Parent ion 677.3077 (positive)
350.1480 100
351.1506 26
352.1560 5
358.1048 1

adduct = [2M+Na]+
formula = C18H21N3O3
instrument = Bruker timsTOF Pro 2
collision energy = stepped 20/40/60 eV
ccs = 245.4
